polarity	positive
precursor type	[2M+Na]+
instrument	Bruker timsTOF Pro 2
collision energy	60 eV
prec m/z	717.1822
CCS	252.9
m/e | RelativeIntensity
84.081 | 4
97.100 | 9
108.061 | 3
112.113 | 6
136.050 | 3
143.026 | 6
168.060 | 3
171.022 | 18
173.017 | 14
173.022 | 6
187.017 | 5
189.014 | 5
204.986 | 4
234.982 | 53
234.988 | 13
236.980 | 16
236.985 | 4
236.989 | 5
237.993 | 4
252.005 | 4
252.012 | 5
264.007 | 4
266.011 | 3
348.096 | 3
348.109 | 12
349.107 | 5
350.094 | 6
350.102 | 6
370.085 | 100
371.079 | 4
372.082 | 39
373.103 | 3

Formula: C15H22ClNO4S. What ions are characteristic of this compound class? 84.081 = tetrahydropyridinium (piperidine type). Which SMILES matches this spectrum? CCC1CCCCN1S(=O)(=O)c1cc(OC)c(Cl)cc1OC.
